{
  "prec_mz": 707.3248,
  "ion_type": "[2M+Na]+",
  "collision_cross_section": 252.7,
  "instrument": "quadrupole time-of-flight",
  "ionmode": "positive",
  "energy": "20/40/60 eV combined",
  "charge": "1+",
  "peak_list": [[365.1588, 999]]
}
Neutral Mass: 342.1692
Formula: C18H22N4O3
Fragments: 365.1588 C18H22N4NaO3+
